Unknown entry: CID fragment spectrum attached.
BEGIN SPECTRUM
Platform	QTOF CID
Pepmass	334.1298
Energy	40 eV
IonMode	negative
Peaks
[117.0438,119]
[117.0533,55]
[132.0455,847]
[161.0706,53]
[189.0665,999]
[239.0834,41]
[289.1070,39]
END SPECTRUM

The [M-H]- assignment implies a neutral mass of 334.1298 + 1.0073 = 335.1371 Da.
Candidates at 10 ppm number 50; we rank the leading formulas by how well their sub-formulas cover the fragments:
C13H17F4N5O +0.5 ppm, 100%
C10H21N7O4S -1.5 ppm, 100%
C18H17N5O2 -3.4 ppm, 100%
C9H19FN9O2P -3.8 ppm, 100%
C10H19ClFN9O -4.3 ppm, 100%
Coverage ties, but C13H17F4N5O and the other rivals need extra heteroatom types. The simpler C18H17N5O2 is right (-3.4 ppm; RDBE 13).
The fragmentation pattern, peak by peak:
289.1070 C17H13N4O-, loss of formamide (or NH3 + CO) (CH3NO)
239.0834 C14H11N2O2-, loss of C4H5N3
189.0665 C10H9N2O2-, loss of C8H7N3
161.0706 C9H9N2O-, loss of C9H7N3O
132.0455 C8H6NO-, loss of C10H10N4O
Our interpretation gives N-[2-methyl-3-(methylcarbamoyl)phenyl]-4-(1H-pyrazol-1-yl)pyridine-2-carboxamide (C18H17N5O2): c1(C(=O)NC)cccc(NC(=O)c2cc(-n3cccn3)ccn2)c1C
